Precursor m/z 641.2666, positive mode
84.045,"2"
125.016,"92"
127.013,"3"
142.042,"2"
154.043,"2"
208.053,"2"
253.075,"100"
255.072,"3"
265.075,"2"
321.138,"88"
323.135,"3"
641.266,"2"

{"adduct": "[2M+H]+", "formula": "C17H21ClN2O2", "precursor_ion": "C34H43Cl2N4O4+", "fragments": "253.075 C12H14ClN2O2+; 125.016 C7H6Cl+", "smiles": "CC(C)=CCN(Cc1ccc(Cl)cc1)C(=O)C1CCC(=O)N1", "instrument": "Bruker timsTOF Pro 2", "collision_energy": "stepped 20/40/60 eV", "ccs": "248.4"}
